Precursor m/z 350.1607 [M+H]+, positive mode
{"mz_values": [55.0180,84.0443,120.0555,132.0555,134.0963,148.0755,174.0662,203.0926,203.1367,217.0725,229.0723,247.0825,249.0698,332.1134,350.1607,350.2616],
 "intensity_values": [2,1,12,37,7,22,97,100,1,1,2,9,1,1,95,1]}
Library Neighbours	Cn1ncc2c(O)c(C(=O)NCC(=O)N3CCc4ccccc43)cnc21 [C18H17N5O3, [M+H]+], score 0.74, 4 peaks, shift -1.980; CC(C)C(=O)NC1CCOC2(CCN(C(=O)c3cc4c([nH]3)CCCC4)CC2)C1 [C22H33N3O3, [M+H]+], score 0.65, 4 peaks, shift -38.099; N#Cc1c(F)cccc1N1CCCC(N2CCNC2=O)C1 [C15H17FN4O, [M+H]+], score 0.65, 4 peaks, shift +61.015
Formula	C19H19N5O2
Groups	urea, benzene ring, pyridine
Smiles	Cc1ccc(NC(=O)N2CC(c3nc(-c4cccnc4)no3)C2)cc1C
Instrument	Orbitrap ID-X
Collision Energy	NCE 20
